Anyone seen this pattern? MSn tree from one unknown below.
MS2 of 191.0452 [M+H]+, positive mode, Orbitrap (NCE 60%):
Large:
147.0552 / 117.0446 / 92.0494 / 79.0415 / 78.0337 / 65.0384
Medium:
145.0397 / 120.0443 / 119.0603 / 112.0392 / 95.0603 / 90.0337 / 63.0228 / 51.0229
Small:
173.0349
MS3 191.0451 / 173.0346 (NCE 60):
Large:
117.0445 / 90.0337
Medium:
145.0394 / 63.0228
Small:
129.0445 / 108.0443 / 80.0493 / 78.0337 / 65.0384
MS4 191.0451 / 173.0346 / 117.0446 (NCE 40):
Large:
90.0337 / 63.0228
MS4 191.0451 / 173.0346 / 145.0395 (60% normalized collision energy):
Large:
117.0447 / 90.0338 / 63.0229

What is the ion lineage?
C9H7N2O3+, minus H2O gives C9H5N2O2+, minus C2O2 gives C7H5N2+
C9H7N2O3+, minus H2O gives C9H5N2O2+, minus CO gives C8H5N2O+
1. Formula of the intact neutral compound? C9H6N2O3
2. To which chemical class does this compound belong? Diazanaphthalenes
3. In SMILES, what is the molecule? O=C(O)c1c[nH]c2ccncc2c1=O
4. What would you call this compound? 4-HYDROXY-1,6-NAPHTHYRIDINE-3-CARBOXYLIC ACID
